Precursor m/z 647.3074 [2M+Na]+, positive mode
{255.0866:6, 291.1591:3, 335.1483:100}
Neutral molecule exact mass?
312.1586
Formula:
C17H20N4O2
What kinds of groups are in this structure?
ester, pyrazole, pyrimidine
Structure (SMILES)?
Cc1cc(C)nc(-n2cc(C(=O)OC3(C4CC4)CC3)c(C)n2)n1
What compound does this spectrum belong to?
[1,1'-bi(cyclopropane)]-1-yl 1-(4,6-dimethylpyrimidin-2-yl)-3-methyl-1H-pyrazole-4-carboxylate
Instrument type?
Bruker timsTOF Pro 2
CE:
40 eV
Collision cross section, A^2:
271.8
